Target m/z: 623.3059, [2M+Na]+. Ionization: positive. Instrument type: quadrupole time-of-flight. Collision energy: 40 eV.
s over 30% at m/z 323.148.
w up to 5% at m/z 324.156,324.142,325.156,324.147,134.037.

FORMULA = C16H20N4O2
PRECURSOR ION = C32H40N8NaO4+
SMILES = CCc1cc(=O)[nH]c(-c2ccc(N3CCOCC3C)nc2)n1
